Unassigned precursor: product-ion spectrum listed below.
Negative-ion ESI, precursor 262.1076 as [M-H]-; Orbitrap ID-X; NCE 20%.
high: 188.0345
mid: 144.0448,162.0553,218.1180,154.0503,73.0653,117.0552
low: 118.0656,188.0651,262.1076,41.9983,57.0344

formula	C14H17NO4
smiles	CC(C)(C)OC(=O)N1CCc2cccc(C(=O)O)c21
